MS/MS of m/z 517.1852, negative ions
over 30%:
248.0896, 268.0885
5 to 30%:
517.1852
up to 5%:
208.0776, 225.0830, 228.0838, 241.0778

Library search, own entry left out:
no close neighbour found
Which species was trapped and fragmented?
[M-H]-
What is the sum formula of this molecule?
C26H26F4N4O3
Annotate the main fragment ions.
241.0778 C14H10FN2O-, 225.0830 C14H10FN2-
Output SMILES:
NC(=O)C(CC1CC1)C(CCC(F)(F)F)C(=O)NC1N=C(c2ccccc2)c2cccc(F)c2NC1=O
Which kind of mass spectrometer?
Orbitrap ID-X
Energy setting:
20% (normalized)
